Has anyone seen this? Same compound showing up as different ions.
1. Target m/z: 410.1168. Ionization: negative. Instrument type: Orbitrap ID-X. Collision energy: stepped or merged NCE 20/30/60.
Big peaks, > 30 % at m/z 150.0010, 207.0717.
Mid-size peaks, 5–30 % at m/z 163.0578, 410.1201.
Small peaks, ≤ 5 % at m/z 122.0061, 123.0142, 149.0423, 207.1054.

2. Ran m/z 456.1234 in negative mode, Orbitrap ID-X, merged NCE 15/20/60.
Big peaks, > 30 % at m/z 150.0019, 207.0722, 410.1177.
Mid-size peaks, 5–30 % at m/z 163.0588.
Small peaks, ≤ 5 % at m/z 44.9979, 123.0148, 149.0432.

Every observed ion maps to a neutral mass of 411.1241 from 410.1168 as [M-H]-, 411.1252 from 456.1234 as [M+HCOO]-.
{"formula": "C21H21N3O4S", "fragments": "from the [M+HCOO]- precursor, 410.1177 C21H20N3O4S-, 207.0722 C11H13NOS-, 150.0019 C7H4NOS-, 123.0148 C6H5NS-, 44.9979 CHO2-", "smiles": "c1cc(SCc2nnc(-c3ccc4c(c3)OCO4)o2)ccc1NC(=O)CCCC", "name": "N-[4-({[5-(2H-1,3-BENZODIOXOL-5-YL)-1,3,4-OXADIAZOL-2-YL]METHYL}SULFANYL)PHENYL]PENTANAMIDE"}
